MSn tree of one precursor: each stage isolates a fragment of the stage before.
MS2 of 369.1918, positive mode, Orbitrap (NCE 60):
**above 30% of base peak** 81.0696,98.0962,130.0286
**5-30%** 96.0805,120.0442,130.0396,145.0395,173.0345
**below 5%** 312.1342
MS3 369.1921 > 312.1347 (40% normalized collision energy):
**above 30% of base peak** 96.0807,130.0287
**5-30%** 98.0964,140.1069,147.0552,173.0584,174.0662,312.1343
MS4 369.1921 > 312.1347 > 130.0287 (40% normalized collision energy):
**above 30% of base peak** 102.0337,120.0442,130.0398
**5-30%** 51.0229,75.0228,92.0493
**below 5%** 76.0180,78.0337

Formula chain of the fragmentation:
C20H25N4O3+ -(C3H7N)-> C17H18N3O3+ -(C9H14N2O2)-> C8H4NO+
Precursor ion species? [M+H]+
Composition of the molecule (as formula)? C20H24N4O3
Translate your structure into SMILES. CC(=O)NC(c1nc(-c2ccc(C(=O)NC3CC3)cc2)no1)C1CCCC1
